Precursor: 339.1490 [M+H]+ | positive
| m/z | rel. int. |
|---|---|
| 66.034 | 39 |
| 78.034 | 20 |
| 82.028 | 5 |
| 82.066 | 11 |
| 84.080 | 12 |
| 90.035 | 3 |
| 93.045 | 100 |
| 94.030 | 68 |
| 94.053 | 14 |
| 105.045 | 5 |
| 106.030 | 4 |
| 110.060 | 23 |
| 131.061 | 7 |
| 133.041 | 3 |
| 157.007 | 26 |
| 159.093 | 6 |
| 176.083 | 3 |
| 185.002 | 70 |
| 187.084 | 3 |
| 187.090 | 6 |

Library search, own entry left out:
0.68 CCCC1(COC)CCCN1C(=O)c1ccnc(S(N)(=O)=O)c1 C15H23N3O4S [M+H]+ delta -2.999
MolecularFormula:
C15H22N4O3S
Give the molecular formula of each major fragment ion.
185.002 C6H5N2O3S+, 157.007 C5H5N2O2S+, 110.060 C6H8NO+, 94.053 C5H6N2+, 93.045 C5H5N2+, 84.080 C5H10N+, 78.034 C5H4N+, 66.034 C4H4N+
Compound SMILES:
NS(=O)(=O)c1cc(C(=O)N2CCCC(N3CCCC3)C2)ccn1
Instrument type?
Bruker timsTOF Pro 2
Which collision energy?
60 eV
CCS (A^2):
181.2
